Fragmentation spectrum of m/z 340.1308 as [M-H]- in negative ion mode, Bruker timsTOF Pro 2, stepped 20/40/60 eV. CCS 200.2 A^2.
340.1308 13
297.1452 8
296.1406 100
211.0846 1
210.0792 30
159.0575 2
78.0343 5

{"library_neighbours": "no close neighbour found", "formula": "C18H19N3O4", "fragments": "296.1406 C17H18N3O2-, 78.0343 C5H4N-", "neutral_losses": "CO2 (carbon dioxide) to 296.1406", "groups": "carboxylic acid; amide; tertiary amine; benzene ring; pyridine; morpholine", "smiles": "O=C(Nc1ccc(CN2CCOCC2)cc1)c1ccc(C(=O)O)nc1"}
